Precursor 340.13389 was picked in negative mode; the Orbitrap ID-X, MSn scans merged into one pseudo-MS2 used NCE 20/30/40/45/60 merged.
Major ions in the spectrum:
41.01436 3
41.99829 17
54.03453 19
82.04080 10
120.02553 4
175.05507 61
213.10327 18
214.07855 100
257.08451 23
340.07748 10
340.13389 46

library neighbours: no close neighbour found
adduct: [M-H]-
formula: C16H16FN7O
fragments: 257.08451 C13H10FN4O-, 214.07855 C12H9FN3-, 82.04080 C3H4N3-, 54.03453 C3H4N-, 41.99829 CNO-
groups: amide; benzene ring; aryl fluoride
smiles: Cn1nncc1C(=O)NC1CCc2nnc(-c3ccc(F)cc3)n2C1
